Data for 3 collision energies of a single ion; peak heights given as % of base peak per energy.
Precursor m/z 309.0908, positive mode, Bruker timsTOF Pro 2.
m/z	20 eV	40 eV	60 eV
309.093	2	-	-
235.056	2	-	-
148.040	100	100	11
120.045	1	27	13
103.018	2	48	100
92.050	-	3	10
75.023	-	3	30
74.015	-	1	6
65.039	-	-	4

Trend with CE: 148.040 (C8H6NO2+) dominant early, 103.018 (C7H3O+) dominant late.
adduct	[M+H]+
formula	C14H16N2O4S
name	ethyl 3-(4-carbamoylbenzoyl)-1,3-thiazolidine-4-carboxylate
smiles	CCOC(=O)C1CSCN1C(=O)c1ccc(C(N)=O)cc1
